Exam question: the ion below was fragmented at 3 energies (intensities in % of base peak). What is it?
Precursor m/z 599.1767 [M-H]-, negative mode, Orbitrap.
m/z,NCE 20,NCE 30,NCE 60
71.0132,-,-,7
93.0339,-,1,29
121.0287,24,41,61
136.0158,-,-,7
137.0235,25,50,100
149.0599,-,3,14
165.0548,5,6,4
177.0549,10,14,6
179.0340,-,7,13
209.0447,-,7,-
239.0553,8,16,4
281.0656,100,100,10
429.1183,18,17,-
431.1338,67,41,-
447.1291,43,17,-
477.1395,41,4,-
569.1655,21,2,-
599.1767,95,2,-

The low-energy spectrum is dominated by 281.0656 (C13H13O7-), the high-energy spectrum by 137.0235 (C7H5O3-).
{"fragments": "569.1655 C29H29O12-; 477.1395 C23H25O11-; 447.1291 C22H23O10-; 431.1338 C22H23O9-; 429.1183 C22H21O9-; 281.0656 C13H13O7-; 239.0553 C11H11O6-; 179.0340 C9H7O4-", "formula": "C30H32O13", "class": "Lipids and lipid-like molecules / Prenol lipids", "smiles": "CC12CC3(O)OC(O1)C1(COC(=O)c4ccccc4)C3CC21OC1OC(COC(=O)c2ccc(O)cc2)C(O)C(O)C1O", "name": "mudanpioside C"}
